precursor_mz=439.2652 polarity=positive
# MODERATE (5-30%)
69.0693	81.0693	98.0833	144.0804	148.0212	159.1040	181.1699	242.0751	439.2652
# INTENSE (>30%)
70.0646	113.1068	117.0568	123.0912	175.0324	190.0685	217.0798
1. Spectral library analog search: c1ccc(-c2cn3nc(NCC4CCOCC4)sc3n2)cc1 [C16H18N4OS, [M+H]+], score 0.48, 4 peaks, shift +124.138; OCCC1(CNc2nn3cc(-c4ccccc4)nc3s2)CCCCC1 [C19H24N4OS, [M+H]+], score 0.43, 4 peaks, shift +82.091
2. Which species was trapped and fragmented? [M+H]+
3. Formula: C24H34N6S
4. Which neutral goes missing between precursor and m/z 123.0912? C17H24N4S
5. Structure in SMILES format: CC(C)c1ccc(-c2cn3nc(N4CCC(CN5CCN(C)CC5)CC4)sc3n2)cc1
6. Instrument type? Orbitrap ID-X
7. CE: NCE 20/60 merged
